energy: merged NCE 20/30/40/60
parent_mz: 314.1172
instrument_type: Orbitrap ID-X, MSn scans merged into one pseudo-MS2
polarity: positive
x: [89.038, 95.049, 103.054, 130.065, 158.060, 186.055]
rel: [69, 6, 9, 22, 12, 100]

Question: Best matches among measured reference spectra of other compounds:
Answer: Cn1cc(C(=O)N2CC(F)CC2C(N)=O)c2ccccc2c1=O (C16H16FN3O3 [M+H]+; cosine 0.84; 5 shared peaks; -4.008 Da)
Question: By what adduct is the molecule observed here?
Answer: [M+H-H2O]+
Question: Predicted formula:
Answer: C21H17NO3
Question: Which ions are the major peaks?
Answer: 186.055 C11H8NO2+; 158.060 C10H8NO+; 130.065 C9H8N+; 103.054 C8H7+; 89.038 C7H5+
Question: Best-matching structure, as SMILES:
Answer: CN1C(=O)C(O)(CC(=O)c2cccc3ccccc23)c2ccccc21
